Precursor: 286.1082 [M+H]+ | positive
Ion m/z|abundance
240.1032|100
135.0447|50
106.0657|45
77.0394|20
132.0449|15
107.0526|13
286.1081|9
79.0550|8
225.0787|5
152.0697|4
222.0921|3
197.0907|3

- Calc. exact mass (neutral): 285.1001
- Candidate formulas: C16H15NO4 (+2.9 ppm), C14H17F2NOS (+3.6 ppm), C11H21F2NOS2 (-8.2 ppm); 32 CHNOPSFCl formulas within 10 ppm
- what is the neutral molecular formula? C16H15NO4
- What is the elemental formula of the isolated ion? C16H16NO4+
- Annotated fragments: 240.1032 C15H14NO2+, 135.0447 C8H7O2+, 132.0449 C8H6NO+, 106.0657 C7H8N+, 77.0394 C6H5+
- Translate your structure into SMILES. Cc1ccc(C(=O)Nc2cccc(CC(=O)O)c2)c(O)c1
- Instrument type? Bruker timsTOF Pro 2
- Which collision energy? stepped 20/40/60 eV
- Collision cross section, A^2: 166.5
